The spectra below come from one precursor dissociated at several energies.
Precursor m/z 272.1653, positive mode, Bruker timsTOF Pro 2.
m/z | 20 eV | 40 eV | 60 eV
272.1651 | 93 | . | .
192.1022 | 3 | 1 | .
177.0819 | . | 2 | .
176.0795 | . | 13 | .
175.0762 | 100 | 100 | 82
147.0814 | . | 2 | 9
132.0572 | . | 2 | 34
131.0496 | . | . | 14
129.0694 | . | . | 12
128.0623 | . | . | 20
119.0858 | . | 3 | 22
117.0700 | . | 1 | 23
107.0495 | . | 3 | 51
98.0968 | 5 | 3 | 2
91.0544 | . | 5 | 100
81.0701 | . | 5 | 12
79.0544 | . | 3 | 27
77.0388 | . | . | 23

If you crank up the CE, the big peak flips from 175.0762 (C11H11O2+) to 91.0544 (C7H7+).
Q: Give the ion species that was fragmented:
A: [M+H]+
Q: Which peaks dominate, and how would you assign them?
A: 175.0762 C11H11O2+; 132.0572 C9H8O+; 131.0496 C9H7O+; 129.0694 C10H9+; 128.0623 C10H8+; 119.0858 C9H11+; 117.0700 C9H9+; 107.0495 C7H7O+
Q: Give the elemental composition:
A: C17H21NO2
Q: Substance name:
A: N-({bicyclo[2.1.0]pentan-5-yl}methyl)-3-hydroxy-5,6,7,8-tetrahydronaphthalene-2-carboxamide
Q: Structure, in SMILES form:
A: O=C(NCC1C2CCC21)c1cc2c(cc1O)CCCC2
